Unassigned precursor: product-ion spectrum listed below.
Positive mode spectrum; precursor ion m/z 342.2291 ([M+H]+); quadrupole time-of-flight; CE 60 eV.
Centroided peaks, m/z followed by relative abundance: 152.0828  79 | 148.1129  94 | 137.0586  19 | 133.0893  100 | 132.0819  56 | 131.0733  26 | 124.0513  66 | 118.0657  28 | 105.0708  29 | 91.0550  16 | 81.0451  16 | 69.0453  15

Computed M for [M+H]+: 342.2291 - 1.0073 = 341.2218
19 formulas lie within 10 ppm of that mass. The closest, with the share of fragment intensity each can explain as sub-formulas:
C19H27N5O +0.8 ppm, 100%
C16H28FN5O2 -2.6 ppm, 100%
C17H32N3O2P -4.1 ppm, 100%
C16H31N5OS -9.1 ppm, 100%
Fragment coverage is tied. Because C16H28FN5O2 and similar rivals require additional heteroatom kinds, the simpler C19H27N5O is chosen (+0.8 ppm; RDBE 9).
Fragment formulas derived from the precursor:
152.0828 C7H10N3O+, loss of C12H18N2
148.1129 C10H14N+, loss of C9H14N4O
133.0893 C9H11N+, loss of C10H17N4O
132.0819 C9H10N+, loss of C10H18N4O
124.0513 C5H6N3O+, loss of C14H22N2
Output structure CCc1nn(C)cc1NC(=O)N1CCN(c2cc(C)ccc2C)CC1, formula C19H27N5O.
